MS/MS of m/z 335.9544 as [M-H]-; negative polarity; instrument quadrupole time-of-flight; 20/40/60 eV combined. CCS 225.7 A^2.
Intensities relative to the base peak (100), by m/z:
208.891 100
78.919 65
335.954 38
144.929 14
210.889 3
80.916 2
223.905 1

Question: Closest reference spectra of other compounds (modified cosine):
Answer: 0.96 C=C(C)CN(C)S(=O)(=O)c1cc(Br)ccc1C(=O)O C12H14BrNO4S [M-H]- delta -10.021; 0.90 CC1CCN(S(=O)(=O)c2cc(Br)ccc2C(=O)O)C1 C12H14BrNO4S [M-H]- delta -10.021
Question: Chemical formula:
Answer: C10H12BrNO5S
Question: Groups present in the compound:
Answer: carboxylic acid; sulfonamide; pyrrolidine; furan; aryl bromide
Question: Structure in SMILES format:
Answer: CC1(C(=O)O)CCCN1S(=O)(=O)c1ccc(Br)o1
